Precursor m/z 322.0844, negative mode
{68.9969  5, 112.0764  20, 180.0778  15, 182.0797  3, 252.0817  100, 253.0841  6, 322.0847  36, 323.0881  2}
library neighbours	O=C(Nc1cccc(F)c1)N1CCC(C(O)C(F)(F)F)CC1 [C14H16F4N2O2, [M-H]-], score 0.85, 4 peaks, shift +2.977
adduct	[M-H]-
formula	C12H16F3N3O2S
fragments	252.0817 C11H14N3O2S-, 182.0797 C7H11F3NO-, 112.0764 C6H10NO-, 68.9969 CF3-
name	N-(5-methyl-1,3-thiazol-2-yl)-4-(2,2,2-trifluoro-1-hydroxyethyl)piperidine-1-carboxamide
smiles	Cc1cnc(NC(=O)N2CCC(C(O)C(F)(F)F)CC2)s1
instrument	Bruker timsTOF Pro 2
collision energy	stepped 20/40/60 eV
ccs	170.9
